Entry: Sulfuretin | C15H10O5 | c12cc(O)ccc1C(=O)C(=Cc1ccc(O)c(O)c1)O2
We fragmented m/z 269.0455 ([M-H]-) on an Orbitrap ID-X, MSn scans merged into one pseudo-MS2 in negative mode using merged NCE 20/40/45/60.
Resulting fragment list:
[41.003,0.05] C2HO-
[65.003,0.05]
[91.019,0.23] C6H3O-
[132.022,0.26] C8H4O2-
[133.029,1.00] C8H5O2-
[135.009,0.29] C7H3O3-
[213.056,0.09] C13H9O3-
[269.045,0.70] C15H9O5-
